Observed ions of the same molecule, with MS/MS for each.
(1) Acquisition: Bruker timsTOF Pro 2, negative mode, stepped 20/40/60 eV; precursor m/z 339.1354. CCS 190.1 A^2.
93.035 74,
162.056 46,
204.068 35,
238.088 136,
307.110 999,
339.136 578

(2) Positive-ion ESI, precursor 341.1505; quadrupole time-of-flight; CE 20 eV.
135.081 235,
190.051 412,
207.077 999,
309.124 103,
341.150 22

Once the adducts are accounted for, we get 340.1427 from 339.1354 as [M-H]-, 340.1432 from 341.1505 as [M+H]+.
- What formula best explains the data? C19H20N2O4
- Write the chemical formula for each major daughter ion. from the [M+H]+ precursor, 309.124 C18H17N2O3+, 207.077 C10H11N2O3+, 190.051 C10H8NO3+, 135.081 C9H11O+
- Connectivity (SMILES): C1COc2ccc(C(=O)NC(COC)c3ccccc3)cc2C(=O)N1
